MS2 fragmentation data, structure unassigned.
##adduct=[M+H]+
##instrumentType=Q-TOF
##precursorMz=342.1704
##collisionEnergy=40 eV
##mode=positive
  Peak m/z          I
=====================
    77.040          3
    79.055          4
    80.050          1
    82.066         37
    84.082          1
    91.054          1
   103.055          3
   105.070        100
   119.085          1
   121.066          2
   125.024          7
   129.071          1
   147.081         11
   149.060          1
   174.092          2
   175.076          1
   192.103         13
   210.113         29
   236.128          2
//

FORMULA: C20H23NO4
SMILES: CC(C(=O)N1CCC(Cc2occc2C(=O)O)CC1)c1ccccc1
